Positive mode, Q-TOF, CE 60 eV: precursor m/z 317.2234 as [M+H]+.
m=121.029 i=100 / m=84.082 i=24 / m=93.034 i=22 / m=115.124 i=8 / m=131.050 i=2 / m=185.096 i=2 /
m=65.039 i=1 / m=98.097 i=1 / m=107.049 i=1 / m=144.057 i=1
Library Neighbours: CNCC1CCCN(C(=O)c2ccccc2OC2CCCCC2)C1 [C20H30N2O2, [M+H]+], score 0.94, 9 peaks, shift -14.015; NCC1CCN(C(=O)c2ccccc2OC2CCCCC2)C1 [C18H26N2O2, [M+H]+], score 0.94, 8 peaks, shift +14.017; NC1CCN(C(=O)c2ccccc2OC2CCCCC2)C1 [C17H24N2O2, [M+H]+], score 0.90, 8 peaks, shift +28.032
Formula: C19H28N2O2
Fragments: 121.029 C7H5O2+, 115.124 C6H15N2+, 93.034 C6H5O+, 84.082 C5H10N+
Name: ({1-[2-(cyclohexyloxy)benzoyl]pyrrolidin-3-yl}methyl)(methyl)amine
Smiles: CNCC1CCN(C(=O)c2ccccc2OC2CCCCC2)C1
